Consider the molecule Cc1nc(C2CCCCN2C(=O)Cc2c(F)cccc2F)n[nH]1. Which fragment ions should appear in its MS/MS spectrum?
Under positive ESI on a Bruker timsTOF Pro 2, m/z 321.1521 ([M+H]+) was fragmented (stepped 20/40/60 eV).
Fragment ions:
abundant | 84.056 [C3H6N3+] 84.081 [C5H10N+] 127.036 [C7H5F2+] 167.130 321.152 [C16H19F2N4O+]
less abundant | 150.103
low abundance | 98.072 [C4H8N3+] 122.072
